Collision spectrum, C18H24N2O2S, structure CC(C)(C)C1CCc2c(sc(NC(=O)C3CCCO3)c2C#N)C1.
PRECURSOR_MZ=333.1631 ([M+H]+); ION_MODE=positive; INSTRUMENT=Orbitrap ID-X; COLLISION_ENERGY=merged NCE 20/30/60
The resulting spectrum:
dominant: 333.165 / 273.107 / 219.059 / 162.001 / 55.054
intermediate: 291.118 / 191.027 / 59.049
